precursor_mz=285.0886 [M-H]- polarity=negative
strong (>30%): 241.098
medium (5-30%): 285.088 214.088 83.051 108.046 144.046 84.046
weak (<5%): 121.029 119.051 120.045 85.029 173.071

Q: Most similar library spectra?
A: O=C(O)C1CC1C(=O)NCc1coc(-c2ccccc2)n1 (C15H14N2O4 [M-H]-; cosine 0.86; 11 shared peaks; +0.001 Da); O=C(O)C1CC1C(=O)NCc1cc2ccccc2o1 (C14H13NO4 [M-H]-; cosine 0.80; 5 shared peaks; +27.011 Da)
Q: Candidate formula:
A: C15H14N2O4
Q: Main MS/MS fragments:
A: 241.098 C14H13N2O2-; 144.046 C9H6NO-; 108.046 C6H6NO-; 84.046 C4H6NO-; 83.051 C5H7O-
Q: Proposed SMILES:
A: O=C(O)C1(C(=O)NCc2coc(-c3ccccc3)n2)CC1
Q: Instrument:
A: Bruker timsTOF Pro 2
Q: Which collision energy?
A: stepped 20/40/60 eV
Q: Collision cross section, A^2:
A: 174.6
